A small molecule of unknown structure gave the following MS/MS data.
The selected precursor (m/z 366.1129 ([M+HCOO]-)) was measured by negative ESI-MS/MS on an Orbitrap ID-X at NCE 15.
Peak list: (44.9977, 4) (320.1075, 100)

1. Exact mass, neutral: 321.1147
2. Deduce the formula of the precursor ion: C16H20N3O5S-
3. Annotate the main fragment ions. 320.1075 C15H18N3O3S-
4. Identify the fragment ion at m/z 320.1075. C15H18N3O3S-
5. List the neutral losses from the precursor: CH2O2 (formic acid from the adduct) to 320.1075
6. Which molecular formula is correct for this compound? C15H19N3O3S
7. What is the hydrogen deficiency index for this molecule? 8
8. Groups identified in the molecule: alcohol; aniline nitrogen; nitrile; sulfonamide; benzene ring; piperidine
9. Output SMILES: N#Cc1ccc(S(=O)(=O)N2CCCC3CC32)c(NCCO)c1
